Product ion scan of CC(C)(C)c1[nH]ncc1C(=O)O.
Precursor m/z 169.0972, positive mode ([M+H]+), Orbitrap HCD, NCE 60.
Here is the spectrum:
41.038;28 <C3H5+>
42.034;60
57.070;100 <C4H9+>
68.013;21
68.049;56
69.044;75 <C3H5N2+>
70.028;11
80.049;20
95.024;28 <C4H3N2O+>
95.060;13 <C5H7N2+>
109.076;99 <C6H9N2+>
113.034;15 <C4H5N2O2+>
121.039;15 <C6H5N2O+>
135.055;24 <C7H7N2O+>
139.050;11 <C6H7N2O2+>
